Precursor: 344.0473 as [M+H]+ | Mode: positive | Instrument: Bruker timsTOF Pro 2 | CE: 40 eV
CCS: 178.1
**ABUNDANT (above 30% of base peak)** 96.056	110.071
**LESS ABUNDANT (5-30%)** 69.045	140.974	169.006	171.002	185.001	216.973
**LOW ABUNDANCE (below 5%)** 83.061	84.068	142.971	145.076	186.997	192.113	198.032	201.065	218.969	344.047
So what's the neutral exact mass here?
343.0394
Which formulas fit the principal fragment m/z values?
169.006 C8H6ClO2+; 110.071 C5H8N3+; 96.056 C4H6N3+
Candidate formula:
C13H14ClN3O4S
Any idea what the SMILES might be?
CCn1cc(NS(=O)(=O)c2cc3c(cc2Cl)OCCO3)cn1
Title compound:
7-chloro-N-(1-ethyl-1H-pyrazol-4-yl)-2,3-dihydro-1,4-benzodioxine-6-sulfonamide
